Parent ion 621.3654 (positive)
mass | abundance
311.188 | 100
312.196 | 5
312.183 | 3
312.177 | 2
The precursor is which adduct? [2M+H]+
Q: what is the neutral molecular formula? C18H22N4O
Which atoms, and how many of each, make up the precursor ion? C36H45N8O2+
Which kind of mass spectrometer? Bruker timsTOF Pro 2
Which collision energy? 20 eV
CCS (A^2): 241.6
